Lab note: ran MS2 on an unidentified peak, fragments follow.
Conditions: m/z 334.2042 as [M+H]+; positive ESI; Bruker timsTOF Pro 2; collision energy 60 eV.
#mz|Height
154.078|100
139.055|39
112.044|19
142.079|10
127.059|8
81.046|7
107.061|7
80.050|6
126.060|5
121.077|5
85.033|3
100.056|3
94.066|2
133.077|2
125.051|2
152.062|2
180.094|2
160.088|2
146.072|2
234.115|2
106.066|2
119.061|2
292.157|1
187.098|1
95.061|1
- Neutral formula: C17H24FN5O
- Translate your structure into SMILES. CCc1ncnc(N2CC(CO)C(c3cnn(C(C)C)c3)C2)c1F
